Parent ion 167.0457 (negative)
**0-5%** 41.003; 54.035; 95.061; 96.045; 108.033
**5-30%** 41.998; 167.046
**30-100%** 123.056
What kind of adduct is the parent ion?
[M-H]-
Mass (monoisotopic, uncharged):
168.0535
Formulas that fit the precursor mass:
C5H10F2N2S (-1.8 ppm), C7H8N2O3 (-3.1 ppm)
Formula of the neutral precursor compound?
C7H8N2O3
What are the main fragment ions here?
123.056 C6H7N2O-; 41.998 CNO-
Neutral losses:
CO2 (carbon dioxide) to 123.056
Groups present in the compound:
carboxylic acid
Resolved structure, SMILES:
Cc1nc(C(=O)O)c(=O)[nH]c1C
MS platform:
Orbitrap ID-X, MSn scans merged into one pseudo-MS2
CE:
merged NCE 20/30/40/60
